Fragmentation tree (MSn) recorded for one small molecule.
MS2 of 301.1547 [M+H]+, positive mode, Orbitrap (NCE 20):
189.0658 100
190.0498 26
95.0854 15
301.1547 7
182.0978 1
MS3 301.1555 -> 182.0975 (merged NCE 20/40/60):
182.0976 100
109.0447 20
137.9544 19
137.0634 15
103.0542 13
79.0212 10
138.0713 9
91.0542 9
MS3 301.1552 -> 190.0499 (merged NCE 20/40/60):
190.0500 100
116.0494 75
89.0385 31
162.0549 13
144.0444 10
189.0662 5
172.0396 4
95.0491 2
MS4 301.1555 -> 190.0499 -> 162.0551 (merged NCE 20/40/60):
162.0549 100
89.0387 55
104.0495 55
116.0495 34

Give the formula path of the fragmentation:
C17H21N2O3+ -(C7H13N)-> C10H8NO3+ -(CO)-> C9H8NO2+
What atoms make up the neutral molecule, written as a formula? C17H20N2O3. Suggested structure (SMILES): O=C(NC1CCC(CO)CC1)c1coc(-c2ccccc2)n1. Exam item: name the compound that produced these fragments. 2-phenyl-N-[(1r,4r)-4-(hydroxymethyl)cyclohexyl]-1,3-oxazole-4-carboxamide.
